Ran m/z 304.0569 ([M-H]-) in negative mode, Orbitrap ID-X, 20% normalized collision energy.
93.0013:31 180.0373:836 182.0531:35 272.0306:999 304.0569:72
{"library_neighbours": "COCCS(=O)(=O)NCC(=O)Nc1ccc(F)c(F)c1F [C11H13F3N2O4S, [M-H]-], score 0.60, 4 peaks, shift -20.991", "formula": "C11H13F2N3O3S", "smiles": "COCCS(=O)(=O)NCc1nc2c(F)c(F)ccc2[nH]1"}
